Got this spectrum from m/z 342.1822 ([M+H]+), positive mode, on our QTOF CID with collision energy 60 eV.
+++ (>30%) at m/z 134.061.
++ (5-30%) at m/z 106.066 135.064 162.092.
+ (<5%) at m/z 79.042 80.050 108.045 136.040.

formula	C19H23N3O3
fragments	162.092 C10H12NO+; 134.061 C8H8NO+; 106.066 C7H8N+
smiles	CCOc1nc(C)ccc1C(=O)NC1CCCOC1c1ccncc1
